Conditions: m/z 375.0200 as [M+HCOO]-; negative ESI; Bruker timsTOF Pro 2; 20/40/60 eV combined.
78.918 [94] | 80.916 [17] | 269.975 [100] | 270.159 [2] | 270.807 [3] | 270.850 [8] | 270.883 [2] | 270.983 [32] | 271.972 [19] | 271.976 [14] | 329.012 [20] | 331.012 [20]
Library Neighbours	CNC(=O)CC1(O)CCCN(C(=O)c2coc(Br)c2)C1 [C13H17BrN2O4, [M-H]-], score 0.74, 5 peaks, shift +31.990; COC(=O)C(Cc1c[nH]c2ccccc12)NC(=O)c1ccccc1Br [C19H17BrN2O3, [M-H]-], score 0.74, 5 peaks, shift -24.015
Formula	C12H15BrN2O4
Fragments	329.012 C12H14BrN2O4-, 269.975 C10H9BrNO3-, 78.918 Br-
Diagnostic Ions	78.918 = bromide
Smiles	NC(=O)CC1(O)CCCN(C(=O)c2occc2Br)C1
